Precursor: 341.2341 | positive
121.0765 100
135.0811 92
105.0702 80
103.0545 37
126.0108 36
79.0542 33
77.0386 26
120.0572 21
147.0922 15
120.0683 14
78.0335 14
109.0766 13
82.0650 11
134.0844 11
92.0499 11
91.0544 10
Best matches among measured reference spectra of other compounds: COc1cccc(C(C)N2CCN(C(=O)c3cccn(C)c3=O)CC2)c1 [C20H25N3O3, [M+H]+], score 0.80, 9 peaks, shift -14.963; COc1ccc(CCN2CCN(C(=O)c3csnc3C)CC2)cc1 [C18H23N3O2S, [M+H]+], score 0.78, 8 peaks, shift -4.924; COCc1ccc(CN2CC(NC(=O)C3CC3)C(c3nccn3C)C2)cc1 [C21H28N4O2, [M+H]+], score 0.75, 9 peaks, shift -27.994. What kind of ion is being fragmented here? [M+H]+. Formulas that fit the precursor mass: C12H30ClFN8 (+0.7 ppm), C20H28N4O (+1.5 ppm), C14H33ClN4O3 (+8.0 ppm), C12H29FN6O4 (+10.0 ppm); 22 CHNOPSFCl formulas within 10 ppm. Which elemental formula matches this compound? C20H28N4O. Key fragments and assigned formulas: 147.0922 C9H11N2+; 135.0811 C9H11O+; 121.0765 C7H9N2+; 120.0572 C6H6N3+; 105.0702 C8H9+; 103.0545 C8H7+; 79.0542 C6H7+; 77.0386 C6H5+. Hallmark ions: 77.0386 = phenyl. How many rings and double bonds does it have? 9. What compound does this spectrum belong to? [1-(4-methoxyphenyl)ethyl]({[2-(4-methylpiperazin-1-yl)pyridin-4-yl]methyl})amine. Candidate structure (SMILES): COc1ccc(C(C)NCc2ccnc(N3CCN(C)CC3)c2)cc1. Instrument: Bruker timsTOF Pro 2. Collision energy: 60 eV. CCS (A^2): 180.1.
